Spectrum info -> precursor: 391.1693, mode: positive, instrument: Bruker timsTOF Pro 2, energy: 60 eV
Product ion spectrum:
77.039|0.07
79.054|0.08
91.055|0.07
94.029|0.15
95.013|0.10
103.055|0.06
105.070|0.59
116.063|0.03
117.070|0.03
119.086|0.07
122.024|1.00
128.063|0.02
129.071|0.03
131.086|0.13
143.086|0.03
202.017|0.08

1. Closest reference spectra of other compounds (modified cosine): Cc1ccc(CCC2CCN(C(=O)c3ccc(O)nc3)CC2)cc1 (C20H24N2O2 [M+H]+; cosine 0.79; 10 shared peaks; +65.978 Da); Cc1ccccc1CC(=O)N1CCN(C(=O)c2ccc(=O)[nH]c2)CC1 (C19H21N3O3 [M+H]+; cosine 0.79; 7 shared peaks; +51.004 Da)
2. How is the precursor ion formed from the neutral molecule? [M+H]+
3. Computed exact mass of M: 390.1613
4. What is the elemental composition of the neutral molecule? C20H26N2O4S
5. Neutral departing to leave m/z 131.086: C10H16N2O4S
6. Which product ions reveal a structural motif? 91.055 = benzyl/tropylium, 77.039 = phenyl
7. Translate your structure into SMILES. c1cc(CNS(C)(=O)=O)oc1C(=O)N1CCCC(C)C1c1ccc(C)cc1
